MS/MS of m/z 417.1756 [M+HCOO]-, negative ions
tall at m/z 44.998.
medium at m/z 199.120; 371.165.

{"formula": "C17H23F3N4O2", "fragments": "199.120 C8H15N4O2-", "smiles": "NC(=O)NCC1CCCN(C(=O)NCCc2ccccc2C(F)(F)F)C1", "instrument": "Orbitrap ID-X", "collision_energy": "NCE 20%"}
